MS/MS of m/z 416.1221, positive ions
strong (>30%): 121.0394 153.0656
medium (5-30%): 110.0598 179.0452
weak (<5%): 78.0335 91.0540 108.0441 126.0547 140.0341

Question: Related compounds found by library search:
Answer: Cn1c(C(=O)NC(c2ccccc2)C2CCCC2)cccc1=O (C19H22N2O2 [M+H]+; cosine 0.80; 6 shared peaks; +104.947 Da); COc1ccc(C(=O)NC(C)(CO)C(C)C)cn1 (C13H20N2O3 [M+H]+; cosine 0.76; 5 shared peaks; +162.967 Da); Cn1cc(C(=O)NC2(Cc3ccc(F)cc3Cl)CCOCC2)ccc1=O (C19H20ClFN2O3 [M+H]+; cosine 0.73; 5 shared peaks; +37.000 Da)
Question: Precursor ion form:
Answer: [M+H]+
Question: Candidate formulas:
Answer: C14H22ClF3N5O2P (-0.8 ppm), C21H16F3N3O3 (+1.1 ppm), C16H27Cl2NO7 (-3.9 ppm); 97 CHNOPSFCl formulas within 5 ppm
Question: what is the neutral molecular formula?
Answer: C21H16F3N3O3
Question: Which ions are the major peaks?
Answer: 179.0452 C8H7N2O3+; 153.0656 C7H9N2O2+; 121.0394 C6H5N2O+; 110.0598 C6H8NO+; 108.0441 C6H6NO+; 78.0335 C5H4N+
Question: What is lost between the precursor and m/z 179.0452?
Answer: C13H10F3N
Question: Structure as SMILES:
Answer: COc1ccncc1C(=O)NC(=O)Nc1ccc(-c2ccccc2)c(C(F)(F)F)c1
Question: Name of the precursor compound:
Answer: S1P1 Agonist III
Question: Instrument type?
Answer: Orbitrap ID-X
Question: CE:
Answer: NCE 20/30/60 merged
